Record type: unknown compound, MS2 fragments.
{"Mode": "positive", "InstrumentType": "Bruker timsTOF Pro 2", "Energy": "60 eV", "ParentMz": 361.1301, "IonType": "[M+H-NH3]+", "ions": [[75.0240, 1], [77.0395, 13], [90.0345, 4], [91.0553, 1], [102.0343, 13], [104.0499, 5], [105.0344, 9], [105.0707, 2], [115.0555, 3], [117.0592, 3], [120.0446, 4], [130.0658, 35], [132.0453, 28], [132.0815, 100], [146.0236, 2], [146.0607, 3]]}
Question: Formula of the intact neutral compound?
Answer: C20H19N5O3
Question: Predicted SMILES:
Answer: O=C(N)C1Cc2ccccc2CN1C(=O)CCn1nnc2ccccc2c1=O
